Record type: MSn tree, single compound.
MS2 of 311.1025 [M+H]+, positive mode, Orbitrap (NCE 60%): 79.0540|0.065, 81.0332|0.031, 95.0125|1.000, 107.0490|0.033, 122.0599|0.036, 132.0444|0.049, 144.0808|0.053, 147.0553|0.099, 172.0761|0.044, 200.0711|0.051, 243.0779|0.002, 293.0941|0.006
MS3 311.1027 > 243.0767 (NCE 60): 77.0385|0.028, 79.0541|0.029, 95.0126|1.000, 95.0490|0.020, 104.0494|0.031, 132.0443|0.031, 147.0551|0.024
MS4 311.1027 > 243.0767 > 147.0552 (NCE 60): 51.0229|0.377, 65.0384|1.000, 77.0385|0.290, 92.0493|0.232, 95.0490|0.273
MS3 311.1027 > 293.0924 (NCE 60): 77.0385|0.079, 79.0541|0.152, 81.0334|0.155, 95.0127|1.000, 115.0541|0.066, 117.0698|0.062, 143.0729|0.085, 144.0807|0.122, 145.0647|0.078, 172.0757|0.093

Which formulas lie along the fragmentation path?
C17H15N2O4+ -(C4H4O)-> C13H11N2O3+ -(C5H4O2)-> C8H7N2O+
C17H15N2O4+ -(H2O)-> C17H13N2O3+
- State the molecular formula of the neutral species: C17H14N2O4
- Chemical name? N-[5-(2-furoylamino)-2-methylphenyl]-2-furamide
- Molecular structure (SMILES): Cc1ccc(NC(=O)c2ccco2)cc1NC(=O)c1ccco1
